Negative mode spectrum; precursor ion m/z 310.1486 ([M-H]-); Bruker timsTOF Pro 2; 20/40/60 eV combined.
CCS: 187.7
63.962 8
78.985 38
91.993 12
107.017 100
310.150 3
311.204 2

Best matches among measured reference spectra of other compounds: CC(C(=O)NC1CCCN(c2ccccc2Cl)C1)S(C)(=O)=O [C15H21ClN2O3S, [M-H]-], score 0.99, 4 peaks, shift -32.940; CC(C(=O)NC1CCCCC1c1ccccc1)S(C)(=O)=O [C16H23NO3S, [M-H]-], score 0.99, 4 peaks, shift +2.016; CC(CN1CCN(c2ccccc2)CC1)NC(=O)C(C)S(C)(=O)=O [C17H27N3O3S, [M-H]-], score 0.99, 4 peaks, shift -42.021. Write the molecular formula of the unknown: C16H25NO3S. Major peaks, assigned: 107.017 C3H7O2S-, 91.993 C2H4O2S-, 78.985 CH3O2S-. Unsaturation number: 5. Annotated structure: CCc1ccc(C(NC(=O)C(C)S(C)(=O)=O)C(C)C)cc1.
